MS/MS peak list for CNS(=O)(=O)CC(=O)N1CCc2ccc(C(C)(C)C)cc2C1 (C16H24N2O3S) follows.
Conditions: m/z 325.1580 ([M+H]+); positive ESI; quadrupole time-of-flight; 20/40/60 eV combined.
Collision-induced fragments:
High, >30%: 188.144 [C13H18N+],202.160 [C14H20N+],294.116 [C15H20NO3S+]
Mid, 5-30%: 132.081 [C9H10N+],142.065 [C10H8N+],160.076 [C10H10NO+],172.112 [C12H14N+],173.120,216.138 [C14H18NO+],230.154 [C15H20NO+],296.115,325.158 [C16H25N2O3S+]
Low, <5%: 115.054 [C9H7+],130.066 [C9H8N+],131.072,144.081 [C10H10N+],146.097 [C10H12N+],158.097 [C11H12N+],186.128 [C13H16N+],252.105 [C13H18NO2S+]
